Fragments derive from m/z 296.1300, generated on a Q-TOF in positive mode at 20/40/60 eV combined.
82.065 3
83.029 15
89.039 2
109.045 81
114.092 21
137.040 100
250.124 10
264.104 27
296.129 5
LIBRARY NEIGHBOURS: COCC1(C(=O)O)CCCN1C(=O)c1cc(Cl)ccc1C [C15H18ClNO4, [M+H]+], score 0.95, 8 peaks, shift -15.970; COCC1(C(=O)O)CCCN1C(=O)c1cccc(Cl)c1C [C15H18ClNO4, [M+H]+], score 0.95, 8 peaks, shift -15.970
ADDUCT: [M+H]+
FORMULA: C15H18FNO4
PRECURSOR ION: C15H19FNO4+
FRAGMENTS: 264.104 C14H15FNO3+, 250.124 C14H17FNO2+, 137.040 C8H6FO+, 114.092 C6H12NO+, 109.045 C7H6F+, 82.065 C5H8N+
DIAGNOSTIC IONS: 109.045 = fluorobenzyl
RDBE: 7
SMILES: C1(COC)(C(=O)O)CCCN1C(=O)c1cc(F)ccc1C
